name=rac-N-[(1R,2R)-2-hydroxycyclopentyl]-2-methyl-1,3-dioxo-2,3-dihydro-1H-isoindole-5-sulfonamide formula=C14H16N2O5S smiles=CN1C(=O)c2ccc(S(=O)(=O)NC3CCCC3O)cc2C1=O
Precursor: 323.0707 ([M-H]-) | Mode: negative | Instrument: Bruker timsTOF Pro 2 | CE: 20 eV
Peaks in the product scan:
160.029 2
160.039 3
175.051 13
176.035 36
189.070 3
213.022 3
224.002 2
259.108 46
323.071 100
